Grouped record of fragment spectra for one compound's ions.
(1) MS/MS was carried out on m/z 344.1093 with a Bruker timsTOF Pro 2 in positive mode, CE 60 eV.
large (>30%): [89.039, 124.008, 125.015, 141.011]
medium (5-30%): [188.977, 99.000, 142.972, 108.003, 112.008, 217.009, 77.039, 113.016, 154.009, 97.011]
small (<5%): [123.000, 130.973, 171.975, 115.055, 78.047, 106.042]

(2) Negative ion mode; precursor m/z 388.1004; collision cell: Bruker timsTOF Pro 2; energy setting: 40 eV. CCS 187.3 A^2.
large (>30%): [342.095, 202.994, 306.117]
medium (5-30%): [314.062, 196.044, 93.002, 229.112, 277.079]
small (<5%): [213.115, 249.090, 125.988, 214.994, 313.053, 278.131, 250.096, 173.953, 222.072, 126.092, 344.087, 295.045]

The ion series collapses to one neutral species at 343.1020 from 344.1093 as [M+H]+, 343.1022 from 388.1004 as [M+HCOO]-.
formula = C16H22ClNO3S
fragments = from the [M+HCOO]- precursor, 342.095 C16H21ClNO3S-; 314.062 C14H17ClNO3S-; 306.117 C16H20NO3S-; 202.994 C8H8ClO2S-; 196.044 C9H10NO2S-
smiles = CCCC1(C(=O)NCc2cc(Cl)cc(S(=O)(=O)CC)c2)CC1
